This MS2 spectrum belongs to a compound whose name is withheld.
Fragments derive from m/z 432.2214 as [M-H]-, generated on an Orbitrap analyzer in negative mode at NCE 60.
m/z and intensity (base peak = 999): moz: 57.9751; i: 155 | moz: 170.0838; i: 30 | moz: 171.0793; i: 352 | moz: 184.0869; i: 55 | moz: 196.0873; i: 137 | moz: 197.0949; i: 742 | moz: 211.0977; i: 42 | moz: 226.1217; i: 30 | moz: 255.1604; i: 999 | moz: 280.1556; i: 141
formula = C25H31N5S
smiles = N1(C)CCN(c2cc(C)c3cc(NC(=S)NCCc4cccc(C)c4)ccc3n2)CC1
name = 3-[4-METHYL-2-(4-METHYLPIPERAZIN-1-YL)QUINOLIN-6-YL]-1-[2-(3-METHYLPHENYL)ETHYL]THIOUREA
